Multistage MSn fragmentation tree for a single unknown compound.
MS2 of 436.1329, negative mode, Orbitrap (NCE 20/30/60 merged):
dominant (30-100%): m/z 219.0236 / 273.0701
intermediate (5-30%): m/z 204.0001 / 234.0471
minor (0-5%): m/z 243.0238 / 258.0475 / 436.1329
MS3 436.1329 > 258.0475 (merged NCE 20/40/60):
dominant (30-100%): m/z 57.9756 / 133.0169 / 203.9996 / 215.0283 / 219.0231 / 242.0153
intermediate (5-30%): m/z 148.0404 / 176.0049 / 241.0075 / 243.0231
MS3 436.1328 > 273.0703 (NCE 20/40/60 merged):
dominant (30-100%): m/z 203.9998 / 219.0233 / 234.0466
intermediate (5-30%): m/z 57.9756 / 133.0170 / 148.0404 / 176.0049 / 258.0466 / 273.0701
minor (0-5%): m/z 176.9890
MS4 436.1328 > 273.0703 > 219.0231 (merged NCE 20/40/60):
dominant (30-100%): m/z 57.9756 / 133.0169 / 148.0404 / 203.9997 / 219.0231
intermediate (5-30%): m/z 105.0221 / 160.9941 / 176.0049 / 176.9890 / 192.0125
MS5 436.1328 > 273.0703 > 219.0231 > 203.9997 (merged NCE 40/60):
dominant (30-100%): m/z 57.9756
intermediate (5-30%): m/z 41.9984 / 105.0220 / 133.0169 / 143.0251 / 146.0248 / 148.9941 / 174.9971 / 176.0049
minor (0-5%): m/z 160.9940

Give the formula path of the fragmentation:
C23H22N3O4S- -(C9H9NO2)-> C14H13N2O2S- -(C4H6)-> C10H7N2O2S- -(CH3)-> C9H4N2O2S-
1. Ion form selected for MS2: [M-H]-
2. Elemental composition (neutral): C23H23N3O4S
3. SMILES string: CCOc1ccccc1NC(=O)Cc1csc2nc(-c3ccc(OC)c(OC)c3)cn12
4. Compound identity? 2-[6-(3,4-DIMETHOXYPHENYL)IMIDAZO[2,1-B][1,3]THIAZOL-3-YL]-N-(2-ETHOXYPHENYL)ACETAMIDE
